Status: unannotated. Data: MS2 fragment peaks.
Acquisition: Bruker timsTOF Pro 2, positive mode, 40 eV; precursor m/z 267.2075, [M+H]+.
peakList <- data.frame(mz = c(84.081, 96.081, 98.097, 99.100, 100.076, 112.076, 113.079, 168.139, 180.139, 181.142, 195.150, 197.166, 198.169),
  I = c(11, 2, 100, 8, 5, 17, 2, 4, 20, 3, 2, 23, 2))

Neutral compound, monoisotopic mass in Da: 266.1994. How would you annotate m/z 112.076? C6H10NO+. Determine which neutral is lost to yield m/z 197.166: C4H6O. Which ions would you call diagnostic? 84.081 = tetrahydropyridinium (piperidine type). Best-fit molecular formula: C15H26N2O2. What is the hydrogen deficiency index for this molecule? 4. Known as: 1-{[1-(2-methylpropanoyl)piperidin-4-yl]methyl}piperidin-2-one. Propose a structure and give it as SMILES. CC(C)C(=O)N1CCC(CN2CCCCC2=O)CC1.
